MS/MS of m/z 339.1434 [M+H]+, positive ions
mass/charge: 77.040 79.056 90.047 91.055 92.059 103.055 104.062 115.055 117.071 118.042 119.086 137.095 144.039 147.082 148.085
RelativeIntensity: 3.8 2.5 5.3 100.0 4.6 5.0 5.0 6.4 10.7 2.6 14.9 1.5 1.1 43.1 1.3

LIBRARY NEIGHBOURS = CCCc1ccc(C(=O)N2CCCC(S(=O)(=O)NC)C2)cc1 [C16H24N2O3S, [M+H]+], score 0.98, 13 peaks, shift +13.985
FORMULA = C16H17F3N4O
SMILES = CCCc1ccc(C(=O)N2CCn3c(nnc3C(F)(F)F)C2)cc1
INSTRUMENT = Bruker timsTOF Pro 2
COLLISION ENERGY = 60 eV
CCS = 179.7
